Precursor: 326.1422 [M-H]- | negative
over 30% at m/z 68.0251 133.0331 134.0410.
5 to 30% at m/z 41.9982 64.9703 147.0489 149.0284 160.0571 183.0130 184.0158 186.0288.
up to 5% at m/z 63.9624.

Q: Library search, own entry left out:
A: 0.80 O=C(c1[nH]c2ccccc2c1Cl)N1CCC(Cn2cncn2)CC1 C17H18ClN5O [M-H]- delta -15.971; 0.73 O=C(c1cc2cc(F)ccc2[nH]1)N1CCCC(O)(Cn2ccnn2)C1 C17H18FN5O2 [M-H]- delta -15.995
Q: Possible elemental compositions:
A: C17H18FN5O (-0.2 ppm), C9H20ClF2N9 (-1.1 ppm), C19H22ClN3 (-2.3 ppm), C12H18F5N5 (+3.8 ppm); 18 CHNOPSFCl formulas within 5 ppm
Q: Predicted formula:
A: C17H18FN5O
Q: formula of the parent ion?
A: C17H17FN5O-
Q: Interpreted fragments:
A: 134.0410 C8H5FN-; 133.0331 C8H4FN-; 68.0251 C2H2N3-
Q: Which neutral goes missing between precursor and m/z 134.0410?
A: C9H12N4O
Q: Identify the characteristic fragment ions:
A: 41.9982 = cyanate
Q: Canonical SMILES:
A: O=C(c1cc2cc(F)ccc2[nH]1)N1CCCC(Cn2ccnn2)C1
Q: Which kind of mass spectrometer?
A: Orbitrap ID-X
Q: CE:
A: 60% (normalized)
